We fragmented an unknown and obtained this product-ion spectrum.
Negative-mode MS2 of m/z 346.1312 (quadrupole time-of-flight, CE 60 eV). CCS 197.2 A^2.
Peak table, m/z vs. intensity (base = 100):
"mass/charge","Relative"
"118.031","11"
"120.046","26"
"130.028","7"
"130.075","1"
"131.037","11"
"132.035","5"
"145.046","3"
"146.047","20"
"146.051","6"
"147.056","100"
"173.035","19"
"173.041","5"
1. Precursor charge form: [M-H]-
2. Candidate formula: C19H17N5O2
3. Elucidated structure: Cc1cn(-c2ccccc2)nc1NC(=O)Nc1ccc2c(c1)CC(=O)N2
